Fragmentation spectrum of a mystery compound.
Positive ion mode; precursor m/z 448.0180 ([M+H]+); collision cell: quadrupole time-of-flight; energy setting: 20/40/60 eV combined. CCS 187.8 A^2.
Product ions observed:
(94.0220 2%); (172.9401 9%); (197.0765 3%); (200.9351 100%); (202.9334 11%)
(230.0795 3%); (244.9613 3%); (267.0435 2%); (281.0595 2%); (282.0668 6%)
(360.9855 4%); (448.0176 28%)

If [M+H]+ is correct, the neutral compound is 448.0180 - 1.0073 = 447.0107 Da.
Elemental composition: C18H14BrF4NO3, +3.1 ppm, RDBE 10.
Fragments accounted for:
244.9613 C9H7BrFO2+, loss of C9H8F3NO
200.9351 C7H3BrFO+, loss of C11H12F3NO2
172.9401 C6H3BrF+, loss of C12H12F3NO3
Fragment-to-structure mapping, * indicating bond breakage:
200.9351 *C(=O)c1c(F)cccc1Br
172.9401 *c1c(F)cccc1Br
Correct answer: O=C(c1c(F)cccc1Br)N1CCOC(c2cccc(OC(F)(F)F)c2)C1 with formula C18H14BrF4NO3
